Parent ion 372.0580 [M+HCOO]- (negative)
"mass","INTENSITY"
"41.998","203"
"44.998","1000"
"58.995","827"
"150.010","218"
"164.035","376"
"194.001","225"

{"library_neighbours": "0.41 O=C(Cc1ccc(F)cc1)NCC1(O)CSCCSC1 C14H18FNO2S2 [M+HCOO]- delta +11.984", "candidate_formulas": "C14H17NO4S2 (-0.3 ppm), C13H13NO9 (+2.3 ppm), C9H18ClF3NO4P (-4.9 ppm); 37 CHNOPSFCl formulas within 5 ppm", "formula": "C14H17NO4S2", "fragments": "164.035 C8H6NO3-, 58.995 C2H3S-, 44.998 CHO2-, 41.998 CNO-", "instrument": "Orbitrap ID-X", "collision_energy": "NCE 60"}
